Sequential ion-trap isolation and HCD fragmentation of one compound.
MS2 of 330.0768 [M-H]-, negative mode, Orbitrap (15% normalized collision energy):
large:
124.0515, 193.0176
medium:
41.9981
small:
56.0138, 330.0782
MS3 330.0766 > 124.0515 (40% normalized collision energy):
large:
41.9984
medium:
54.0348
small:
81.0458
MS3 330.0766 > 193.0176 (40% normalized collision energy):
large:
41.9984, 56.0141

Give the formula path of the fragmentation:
C15H13ClN5O2- -(C10H7ClN2O)-> C5H6N3O-
C15H13ClN5O2- -(C6H7N3O)-> C9H6ClN2O-
{"formula": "C15H14ClN5O2", "smiles": "Cn1nccc1C(=O)NCCc1nc(-c2cccc(Cl)c2)no1"}
